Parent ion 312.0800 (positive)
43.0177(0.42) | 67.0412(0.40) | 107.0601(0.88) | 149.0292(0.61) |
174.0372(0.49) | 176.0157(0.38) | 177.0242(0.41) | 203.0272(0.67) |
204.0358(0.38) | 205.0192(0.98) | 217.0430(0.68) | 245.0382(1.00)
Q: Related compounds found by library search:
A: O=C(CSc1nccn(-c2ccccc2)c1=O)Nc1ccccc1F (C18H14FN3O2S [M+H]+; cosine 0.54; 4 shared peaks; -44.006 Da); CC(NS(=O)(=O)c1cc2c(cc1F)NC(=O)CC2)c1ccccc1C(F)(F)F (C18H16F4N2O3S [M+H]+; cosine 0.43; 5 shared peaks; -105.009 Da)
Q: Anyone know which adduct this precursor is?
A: [M+H]+
Q: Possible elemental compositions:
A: C16H13N3O2S (-0.4 ppm), C8H15ClFN7OS (-1.3 ppm), C13H17ClF3NS (+1.6 ppm), C12H16ClF2NO4 (-2.8 ppm), C13H11F2N3O4 (+3.1 ppm); 30 CHNOPSFCl formulas within 5 ppm
Q: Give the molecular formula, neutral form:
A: C16H13N3O2S
Q: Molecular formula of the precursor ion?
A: C16H14N3O2S+
Q: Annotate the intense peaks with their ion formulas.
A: 245.0382 C12H9N2O2S+; 217.0430 C11H9N2OS+; 204.0358 C10H8N2OS+; 203.0272 C10H7N2OS+; 67.0412 C4H5N+
Q: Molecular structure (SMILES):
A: Cc1ccc(-c2csc3nc(C)n(-n4cccc4)c(=O)c23)o1
Q: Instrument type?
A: Orbitrap ID-X
Q: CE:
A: 60% (normalized)
